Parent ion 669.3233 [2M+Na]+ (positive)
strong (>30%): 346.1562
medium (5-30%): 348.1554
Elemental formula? C16H25N3O2S
Instrument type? Bruker timsTOF Pro 2
CE: 40 eV
Collision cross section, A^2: 259.6
